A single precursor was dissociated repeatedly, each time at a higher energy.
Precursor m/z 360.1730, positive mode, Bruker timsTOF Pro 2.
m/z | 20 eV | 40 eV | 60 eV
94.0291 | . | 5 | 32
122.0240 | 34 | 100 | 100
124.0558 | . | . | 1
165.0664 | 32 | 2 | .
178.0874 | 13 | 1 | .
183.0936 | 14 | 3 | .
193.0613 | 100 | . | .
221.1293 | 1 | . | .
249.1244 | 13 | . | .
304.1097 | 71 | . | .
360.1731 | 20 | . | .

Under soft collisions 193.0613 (C9H9N2O3+) leads; under hard collisions 122.0240 (C6H4NO2+) leads.
Adduct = [M+H]+
Fragments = 304.1097 C15H15FN3O3+, 249.1244 C13H17N2O3+, 193.0613 C9H9N2O3+, 183.0936 C9H12FN2O+, 165.0664 C8H9N2O2+, 122.0240 C6H4NO2+, 94.0291 C5H4NO+
Formula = C19H22FN3O3
Smiles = CC(C)COc1ccc(C(=O)N(C)CC(=O)Nc2ccc(F)cc2)cn1
Name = N-(4-fluorophenyl)-2-{N-methyl-1-[6-(2-methylpropoxy)pyridin-3-yl]formamido}acetamide
